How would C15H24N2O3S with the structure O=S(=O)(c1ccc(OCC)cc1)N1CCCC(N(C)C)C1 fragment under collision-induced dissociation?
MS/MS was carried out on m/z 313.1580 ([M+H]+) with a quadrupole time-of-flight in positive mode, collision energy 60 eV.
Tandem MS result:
[77.0392, 100] C6H5+|[81.0337, 16]|[82.0657, 8] C5H8N+|[84.0809, 6] C5H10N+|[91.0547, 86] C7H7+|[92.0264, 16] C6H4O+|[93.0343, 14] C6H5O+|[103.0546, 13] C8H7+|[109.0291, 86]|[121.0651, 62] C8H9O+|[137.0586, 8]|[149.0721, 7]|[185.0271, 5] C8H9O3S+.
Ion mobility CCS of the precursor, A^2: 172.4
